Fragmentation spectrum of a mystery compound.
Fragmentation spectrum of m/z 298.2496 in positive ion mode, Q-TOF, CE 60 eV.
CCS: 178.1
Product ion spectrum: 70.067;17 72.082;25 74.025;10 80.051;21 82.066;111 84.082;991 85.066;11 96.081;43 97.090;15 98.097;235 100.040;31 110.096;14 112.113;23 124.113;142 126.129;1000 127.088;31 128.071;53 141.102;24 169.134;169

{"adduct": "[M+H]+", "precursor_ion": "C16H32N3O2+", "diagnostic_ions": "84.082 = tetrahydropyridinium (piperidine type)", "formula": "C16H31N3O2", "rdbe": "3", "groups": "tertiary amine; urea; piperidine", "smiles": "CCCN1CCC(NC(=O)N2CCC(OCC)CC2)CC1"}
